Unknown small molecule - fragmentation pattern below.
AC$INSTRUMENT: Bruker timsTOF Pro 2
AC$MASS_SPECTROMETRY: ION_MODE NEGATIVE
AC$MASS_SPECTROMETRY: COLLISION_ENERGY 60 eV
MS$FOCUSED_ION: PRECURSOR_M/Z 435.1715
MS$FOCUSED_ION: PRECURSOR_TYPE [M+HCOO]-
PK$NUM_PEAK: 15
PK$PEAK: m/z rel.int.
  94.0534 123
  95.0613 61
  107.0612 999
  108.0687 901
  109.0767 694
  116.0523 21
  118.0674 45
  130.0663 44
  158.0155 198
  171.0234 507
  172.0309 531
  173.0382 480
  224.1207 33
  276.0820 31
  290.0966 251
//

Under [M+HCOO]-, neutral M equals 435.1715 - 44.9982 = 390.1733 Da.
Formula: C19H26N4O3S, +1.9 ppm, RDBE 9 (one of 105 candidates at 10 ppm).
Can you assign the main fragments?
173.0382 C6H9N2O2S-, loss of C14H18N2O3
172.0309 C6H8N2O2S-, loss of C14H19N2O3
171.0234 C6H7N2O2S-, loss of C14H20N2O3
109.0767 C6H9N2-, loss of C14H18N2O5S
107.0612 C6H7N2-, loss of C14H20N2O5S
Structural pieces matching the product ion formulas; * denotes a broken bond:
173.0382 *Cn1nc(C)c(S(*)(=O)=O)c1C
172.0309 *Cn1nc(C)c(S(*)(=O)=O)c1C
171.0234 *Cn1nc(C)c(S(*)(=O)=O)c1C
109.0767 *Cn1nc(C)c(*)c1C
Pretty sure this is c1ccc2c(c1)N(S(=O)(=O)c1c(C)nn(CC(=O)NC(C)(C)C)c1C)CC2 - formula checks out as C19H26N4O3S.
